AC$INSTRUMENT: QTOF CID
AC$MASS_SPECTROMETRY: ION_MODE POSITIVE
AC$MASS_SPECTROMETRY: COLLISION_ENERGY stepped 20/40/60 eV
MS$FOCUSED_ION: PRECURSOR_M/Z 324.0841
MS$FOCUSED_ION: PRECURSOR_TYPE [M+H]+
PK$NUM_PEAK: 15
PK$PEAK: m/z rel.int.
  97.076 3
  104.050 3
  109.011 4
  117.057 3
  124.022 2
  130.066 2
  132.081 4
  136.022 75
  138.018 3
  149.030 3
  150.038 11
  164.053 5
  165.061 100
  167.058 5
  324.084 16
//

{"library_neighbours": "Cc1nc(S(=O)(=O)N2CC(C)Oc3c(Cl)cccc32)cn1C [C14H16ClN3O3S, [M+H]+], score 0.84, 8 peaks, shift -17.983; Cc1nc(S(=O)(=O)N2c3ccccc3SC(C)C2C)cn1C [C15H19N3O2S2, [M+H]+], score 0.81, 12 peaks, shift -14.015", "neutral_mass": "323.0762", "formula": "C14H17N3O2S2", "groups": "aniline nitrogen; sulfonamide; thioether; benzene ring; imidazole", "smiles": "Cc1nc(S(=O)(=O)N2CC(C)Sc3ccccc32)cn1C", "name": "4-[(1,2-dimethyl-1H-imidazol-4-yl)sulfonyl]-2-methyl-3,4-dihydro-2H-1,4-benzothiazine"}
